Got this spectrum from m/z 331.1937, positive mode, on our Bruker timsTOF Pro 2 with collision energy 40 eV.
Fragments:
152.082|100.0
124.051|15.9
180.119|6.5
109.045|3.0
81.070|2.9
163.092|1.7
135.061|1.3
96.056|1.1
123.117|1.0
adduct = [M+H]+
formula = C18H23FN4O
smiles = CCc1cc(NC(=O)N2CCC(Cc3ccc(F)cc3)C2)n(C)n1
